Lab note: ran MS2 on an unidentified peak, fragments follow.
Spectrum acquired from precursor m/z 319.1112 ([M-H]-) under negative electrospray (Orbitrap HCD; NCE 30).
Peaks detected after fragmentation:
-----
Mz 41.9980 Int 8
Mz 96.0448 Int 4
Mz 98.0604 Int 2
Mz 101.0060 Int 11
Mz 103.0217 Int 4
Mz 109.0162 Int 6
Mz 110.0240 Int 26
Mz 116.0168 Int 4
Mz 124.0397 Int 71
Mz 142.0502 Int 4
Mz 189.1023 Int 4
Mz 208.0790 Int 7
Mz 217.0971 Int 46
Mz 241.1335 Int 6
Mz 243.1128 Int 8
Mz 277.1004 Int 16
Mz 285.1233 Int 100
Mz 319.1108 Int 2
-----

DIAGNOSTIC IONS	41.9980 = cyanate
FORMULA	C16H20N2O3S
RDBE	8
GROUPS	amide; imide; thioether; benzene ring
SMILES	Cc1cc(C)c(NC(=O)CN2C(=O)CSC(C)C2=O)c(C)c1
